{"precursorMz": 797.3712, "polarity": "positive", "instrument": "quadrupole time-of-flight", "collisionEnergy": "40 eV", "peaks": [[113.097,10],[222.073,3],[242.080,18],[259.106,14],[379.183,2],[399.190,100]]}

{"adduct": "[2M+H]+", "formula": "C20H25F3N2O3", "fragments": "113.097 C7H13O+", "groups": "amide; lactam; benzene ring; trifluoromethyl", "smiles": "CCC1(C(=O)NC2CC(=O)N(Cc3ccccc3C(F)(F)F)C2)CCOCC1"}
